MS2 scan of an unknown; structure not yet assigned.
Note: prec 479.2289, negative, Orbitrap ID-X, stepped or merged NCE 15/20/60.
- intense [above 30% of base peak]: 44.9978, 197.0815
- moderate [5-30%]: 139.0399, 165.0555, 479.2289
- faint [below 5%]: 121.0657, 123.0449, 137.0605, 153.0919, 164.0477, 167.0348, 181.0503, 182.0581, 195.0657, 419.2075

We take [M+HCOO]-, so the intact neutral weighs 479.2289 - 44.9982 = 434.2307 Da.
My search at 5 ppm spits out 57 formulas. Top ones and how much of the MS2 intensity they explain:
C24H34O7 +0.6 ppm, 100%
C25H38O2S2 -1.4 ppm, 100%
C21H35FO8 -2.1 ppm, 100%
C25H30N4O3 -2.5 ppm, 100%
Parsimony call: C24H34O7 (+0.6 ppm, RDBE 8) beats C25H38O2S2, which covers the fragments equally but needs more heteroatom kinds.
Explaining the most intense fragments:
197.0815 C10H13O4-, loss of C15H22O5
181.0503 C9H9O4-, loss of C16H26O5
165.0555 C9H9O3-, loss of C16H26O6
139.0399 C7H7O3-, loss of C18H28O6
121.0657 C8H9O-, loss of C17H26O8
Assign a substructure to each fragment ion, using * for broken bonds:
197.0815 *C(C)(O)c1oc(=O)c(C)c(OC)c1C
165.0555 *c1c(C)c(C(*)(C)O)oc(=O)c1C
Everything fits Verrucosidinol, C24H34O7, SMILES COc1c(C)c(C(C)(O)C(O)C(C)=CC(C)=CC2(C)OC(C)C3(C)OC23)oc(=O)c1C.
Predicted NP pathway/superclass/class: Polyketides; Linear polyketides
